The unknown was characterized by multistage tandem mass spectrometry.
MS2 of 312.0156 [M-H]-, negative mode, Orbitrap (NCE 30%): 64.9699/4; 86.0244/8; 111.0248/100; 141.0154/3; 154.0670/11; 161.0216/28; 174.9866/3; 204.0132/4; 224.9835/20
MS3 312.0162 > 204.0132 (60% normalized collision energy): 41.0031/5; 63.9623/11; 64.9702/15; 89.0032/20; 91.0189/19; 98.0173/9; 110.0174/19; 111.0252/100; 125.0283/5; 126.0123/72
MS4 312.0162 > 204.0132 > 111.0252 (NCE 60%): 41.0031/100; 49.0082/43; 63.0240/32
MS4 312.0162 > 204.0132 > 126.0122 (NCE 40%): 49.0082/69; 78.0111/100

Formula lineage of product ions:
C10H9F3NO5S- -(C3H2F2O2)-> C7H7FNO3S- -(CH3NO2S)-> C6H4FO-
Question: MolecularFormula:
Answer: C10H10F3NO5S
Question: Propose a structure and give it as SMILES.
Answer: CN(CC(=O)O)S(=O)(=O)c1cc(F)ccc1OC(F)F
